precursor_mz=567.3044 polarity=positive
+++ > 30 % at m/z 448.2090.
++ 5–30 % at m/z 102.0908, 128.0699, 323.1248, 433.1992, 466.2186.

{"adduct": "[M+H]+", "formula": "C28H38N8O5", "smiles": "CC1CN(C(=O)Nc2ccc(-c3nc(N4CCOCC4)c4cnn(CCCCCCC(=O)NO)c4n3)cc2)CCO1", "name": "HDACs/mTOR Inhibitor 1", "instrument": "Orbitrap ID-X", "collision_energy": "NCE 45"}
